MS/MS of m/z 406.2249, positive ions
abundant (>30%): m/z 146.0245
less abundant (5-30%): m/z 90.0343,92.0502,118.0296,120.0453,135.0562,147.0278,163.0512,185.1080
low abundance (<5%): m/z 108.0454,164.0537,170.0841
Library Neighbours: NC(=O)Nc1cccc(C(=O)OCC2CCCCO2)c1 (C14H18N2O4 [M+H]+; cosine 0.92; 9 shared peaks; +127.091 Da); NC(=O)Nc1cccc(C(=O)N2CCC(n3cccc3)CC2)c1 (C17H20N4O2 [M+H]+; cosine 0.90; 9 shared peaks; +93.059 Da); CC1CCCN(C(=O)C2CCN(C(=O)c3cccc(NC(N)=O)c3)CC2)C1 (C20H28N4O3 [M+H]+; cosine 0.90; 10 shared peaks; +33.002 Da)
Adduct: [M+H]+
Candidate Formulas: C23H27N5O2 (+2.8 ppm), C28H27N3 (-7.1 ppm), C18H36N3O3PS (-9.6 ppm); 67 CHNOPSFCl formulas within 10 ppm
Formula: C23H27N5O2
Precursor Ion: C23H28N5O2+
Fragments: 185.1080 C12H13N2+, 163.0512 C8H7N2O2+, 146.0245 C8H4NO2+, 135.0562 C7H7N2O+, 118.0296 C7H4NO+
Smiles: CC(C)n1c(C2CCCN(C(=O)c3cccc(NC(N)=O)c3)C2)nc2ccccc21
Instrument: Bruker timsTOF Pro 2
Collision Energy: 60 eV
Ccs: 201.5
